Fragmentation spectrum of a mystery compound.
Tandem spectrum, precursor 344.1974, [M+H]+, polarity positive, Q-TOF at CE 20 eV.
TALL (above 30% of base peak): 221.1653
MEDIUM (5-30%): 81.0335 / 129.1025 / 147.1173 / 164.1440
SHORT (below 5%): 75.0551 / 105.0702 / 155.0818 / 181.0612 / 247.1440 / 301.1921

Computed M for [M+H]+: 344.1974 - 1.0073 = 343.1901
My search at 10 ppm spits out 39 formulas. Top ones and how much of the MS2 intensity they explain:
C19H25N3O3 +1.5 ppm, 97%
C16H26FN3O4 -1.8 ppm, 96%
C13H26N7O2P +4.6 ppm, 96%
C12H22FN9O2 +6.0 ppm, 96%
Candidates C19H25N3O3 and C16H26FN3O4 explain the spectrum equally; C19H25N3O3 is correct (+1.5 ppm, RDBE 9).
Diagnostic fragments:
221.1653 C13H21N2O+, loss of C6H5NO2
164.1440 C11H18N+, loss of C8H8N2O3
147.1173 C11H15+, loss of C8H11N3O3
129.1025 C6H13N2O+, loss of C13H13NO2
81.0335 C5H5O+, loss of C14H21N3O2
Conclusion: 2-({[(furan-2-yl)methyl]carbamoyl}amino)-N-[2-methyl-2-(2-methylphenyl)propyl]acetamide, C19H25N3O3, Cc1ccccc1C(C)(C)CNC(=O)CNC(=O)NCc1ccco1.
